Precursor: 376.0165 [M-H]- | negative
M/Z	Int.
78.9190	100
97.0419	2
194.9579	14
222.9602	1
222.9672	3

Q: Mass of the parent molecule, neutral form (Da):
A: 377.0236
Q: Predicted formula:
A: C13H12BrN7O2
Q: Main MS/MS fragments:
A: 78.9190 Br-
Q: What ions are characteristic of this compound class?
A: 78.9190 = bromide
Q: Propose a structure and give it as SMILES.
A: CNC(=O)Cc1noc(Cn2nnc(-c3ccc(Br)cc3)n2)n1
Q: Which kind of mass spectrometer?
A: Bruker timsTOF Pro 2
Q: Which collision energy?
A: 60 eV
Q: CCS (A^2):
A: 180.3
